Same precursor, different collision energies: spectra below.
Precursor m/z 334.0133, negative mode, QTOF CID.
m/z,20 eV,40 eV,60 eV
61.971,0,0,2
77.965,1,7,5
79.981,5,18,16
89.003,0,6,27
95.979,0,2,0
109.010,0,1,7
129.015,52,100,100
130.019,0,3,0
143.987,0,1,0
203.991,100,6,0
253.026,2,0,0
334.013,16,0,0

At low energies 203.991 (C5H6N3O2S2-) dominates the spectrum; 129.015 (C6H3F2O-) does so at high energies.
{"adduct": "[M-H]-", "formula": "C11H11F2N3O3S2", "smiles": "NS(=O)(=O)c1cnc(NCCOc2ccc(F)c(F)c2)s1"}
